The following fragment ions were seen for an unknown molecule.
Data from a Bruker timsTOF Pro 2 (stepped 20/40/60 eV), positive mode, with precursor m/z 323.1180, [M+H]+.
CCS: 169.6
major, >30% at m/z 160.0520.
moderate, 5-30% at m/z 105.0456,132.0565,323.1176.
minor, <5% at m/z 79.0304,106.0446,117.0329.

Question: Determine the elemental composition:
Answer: C14H18N4O3S
Question: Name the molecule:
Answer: N-[(1-methanesulfonylcyclobutyl)methyl]-2-methylpyrazolo[1,5-a]pyrimidine-3-carboxamide
Question: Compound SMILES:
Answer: Cc1nn2cccnc2c1C(=O)NCC1(S(C)(=O)=O)CCC1
